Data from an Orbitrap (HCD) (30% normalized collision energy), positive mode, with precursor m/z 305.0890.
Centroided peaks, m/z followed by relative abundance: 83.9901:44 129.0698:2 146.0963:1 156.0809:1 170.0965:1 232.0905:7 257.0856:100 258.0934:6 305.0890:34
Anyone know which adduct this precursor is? [M+H]+. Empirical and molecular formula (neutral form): C14H16N4S2. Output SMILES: CSCc1nnc2sc(CCCc3ccccc3)nn12.
